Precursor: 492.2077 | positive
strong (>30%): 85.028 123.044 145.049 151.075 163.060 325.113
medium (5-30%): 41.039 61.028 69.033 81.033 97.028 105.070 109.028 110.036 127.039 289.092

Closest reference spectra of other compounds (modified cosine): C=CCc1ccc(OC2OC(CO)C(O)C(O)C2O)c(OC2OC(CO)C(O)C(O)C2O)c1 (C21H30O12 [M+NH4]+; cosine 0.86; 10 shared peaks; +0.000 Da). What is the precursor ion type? [M+NH4]+. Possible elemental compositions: C21H30O12 (+0.3 ppm), C19H30ClF3N2O6 (-1.2 ppm), C18H37Cl2N4O2PS (-2.8 ppm); 156 CHNOPSFCl formulas within 5 ppm. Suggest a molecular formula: C21H30O12. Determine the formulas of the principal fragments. 325.113 C12H21O10+; 163.060 C6H11O5+; 151.075 C9H11O2+; 145.049 C6H9O4+; 127.039 C6H7O3+; 123.044 C7H7O2+; 97.028 C5H5O2+; 85.028 C4H5O2+. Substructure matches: phenol; alcohol; glycoside; benzene ring. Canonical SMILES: C1(O)C(OCC2OC(Oc3ccc(CC=C)cc3O)C(O)C(O)C2O)OC(CO)C(O)C1O. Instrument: Orbitrap ID-X, MSn scans merged into one pseudo-MS2. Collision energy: merged NCE 15/20/40/60.
